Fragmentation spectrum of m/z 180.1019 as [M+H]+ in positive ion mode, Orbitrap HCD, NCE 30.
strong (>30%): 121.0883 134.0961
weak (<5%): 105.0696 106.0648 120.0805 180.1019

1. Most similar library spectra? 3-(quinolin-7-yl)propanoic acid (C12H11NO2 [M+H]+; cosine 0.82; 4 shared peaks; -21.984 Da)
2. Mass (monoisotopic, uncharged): 179.0946
3. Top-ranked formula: C10H13NO2
4. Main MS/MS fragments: 134.0961 C9H12N+; 121.0883 C8H11N+; 106.0648 C7H8N+
5. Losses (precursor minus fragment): CH2O2 (formic acid (or H2O + CO)) to 134.0961
6. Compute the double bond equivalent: 5
7. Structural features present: carboxylic acid; aniline nitrogen; benzene ring
8. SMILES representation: C(Nc1c(C)cccc1C)C(=O)O
